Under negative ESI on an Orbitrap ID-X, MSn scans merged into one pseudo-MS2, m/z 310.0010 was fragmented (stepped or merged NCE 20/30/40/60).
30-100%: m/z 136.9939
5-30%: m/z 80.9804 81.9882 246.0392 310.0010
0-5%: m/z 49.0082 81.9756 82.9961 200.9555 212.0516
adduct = [M-H]-
neutral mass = 311.0086
formula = C13H10FNO3S2
fragments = 246.0392 C13H9FNOS-; 200.9555 C6H3NO3S2-; 136.9939 C6H3NOS-; 81.9882 C4H2S-; 80.9804 C4HS-
neutral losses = O2S (sulfur dioxide) to 246.0392
smiles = c1ccc(F)cc1CN1c2ccsc2C(=O)CS1(=O)=O
name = 1-(3-fluorobenzyl)-1H-thieno[3,2-c][1,2]thiazin-4(3H)-one 2,2-dioxide
